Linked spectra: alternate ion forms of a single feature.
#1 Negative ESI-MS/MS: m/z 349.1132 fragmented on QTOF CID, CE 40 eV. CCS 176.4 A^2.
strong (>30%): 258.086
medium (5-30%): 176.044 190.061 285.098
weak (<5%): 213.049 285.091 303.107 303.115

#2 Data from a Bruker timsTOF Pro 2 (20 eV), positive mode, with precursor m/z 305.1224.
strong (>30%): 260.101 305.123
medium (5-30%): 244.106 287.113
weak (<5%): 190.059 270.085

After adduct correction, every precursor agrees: 304.1150 from 349.1132 as [M+HCOO]-, 304.1151 from 305.1224 as [M+H]+.
FORMULA: C12H15F3N4O2
FRAGMENTS: from the [M+H]+ precursor, 287.113 C12H14F3N4O+; 260.101 C11H13F3N3O+; 244.106 C11H13F3N3+
SMILES: Cc1cc(C(F)(F)F)nc(N2CCCC(O)(C(N)=O)C2)n1
NAME: 3-hydroxy-1-[4-methyl-6-(trifluoromethyl)pyrimidin-2-yl]piperidine-3-carboxamide
